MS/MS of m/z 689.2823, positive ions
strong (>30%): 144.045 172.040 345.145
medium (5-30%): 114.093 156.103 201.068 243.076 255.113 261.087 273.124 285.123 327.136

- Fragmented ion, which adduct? [2M+H]+
- Which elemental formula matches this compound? C18H20N2O5
- SMILES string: O=C(O)CCN(CC1CCCO1)C(=O)c1cc2ccccc2c(=O)[nH]1
- Instrument: Bruker timsTOF Pro 2
- Collision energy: 60 eV
- Collision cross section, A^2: 257.2
